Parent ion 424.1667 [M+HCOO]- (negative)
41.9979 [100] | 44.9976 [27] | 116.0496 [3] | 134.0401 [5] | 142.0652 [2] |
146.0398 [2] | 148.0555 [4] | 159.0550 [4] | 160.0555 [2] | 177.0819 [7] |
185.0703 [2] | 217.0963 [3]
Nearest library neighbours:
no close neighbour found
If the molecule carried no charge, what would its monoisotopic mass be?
379.1696
MolecularFormula:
C22H22FN3O2
Assign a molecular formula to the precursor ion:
C23H23FN3O4-
Note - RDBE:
13
SMILES:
n1(CCOC)cc(C(=O)NCCc2c[nH]c3ccc(F)cc23)c2ccccc21
Instrument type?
Orbitrap ID-X
CE:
60% (normalized)
